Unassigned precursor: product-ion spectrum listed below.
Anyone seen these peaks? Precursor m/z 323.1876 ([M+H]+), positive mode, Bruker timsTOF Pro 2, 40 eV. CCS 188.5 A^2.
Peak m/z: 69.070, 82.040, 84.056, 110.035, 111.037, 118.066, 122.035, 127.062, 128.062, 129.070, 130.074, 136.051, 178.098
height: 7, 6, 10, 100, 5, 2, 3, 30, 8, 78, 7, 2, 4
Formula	C19H22N4O
Groups	urea, benzene ring, pyrrolidine, pyrazole
Smiles	CC(C1CC1)n1cc(NC(=O)N2C3CCC2c2ccccc23)cn1
